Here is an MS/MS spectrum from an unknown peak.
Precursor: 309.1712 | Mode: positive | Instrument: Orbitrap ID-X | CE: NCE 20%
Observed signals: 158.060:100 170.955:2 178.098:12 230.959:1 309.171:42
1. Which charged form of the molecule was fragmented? [M+H]+
2. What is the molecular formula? C18H20N4O
3. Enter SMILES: Cn1ccc2c(C(=O)N3CCCC(c4cn[nH]c4)C3)cccc21
